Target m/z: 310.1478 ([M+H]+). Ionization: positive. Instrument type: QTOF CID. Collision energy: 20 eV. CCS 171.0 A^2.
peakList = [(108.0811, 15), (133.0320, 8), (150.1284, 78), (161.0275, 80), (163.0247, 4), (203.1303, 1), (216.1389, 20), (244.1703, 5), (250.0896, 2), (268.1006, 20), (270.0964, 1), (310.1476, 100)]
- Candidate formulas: C6H19ClF3N9 (+0.4 ppm), C16H23NO3S (+2.1 ppm), C17H16FN5 (+5.0 ppm); 25 CHNOPSFCl formulas within 10 ppm
- Which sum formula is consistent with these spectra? C16H23NO3S
- Proposed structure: S1(=O)(=O)CCC(CC(=O)N(c2ccc(C)cc2)C(C)C)C1
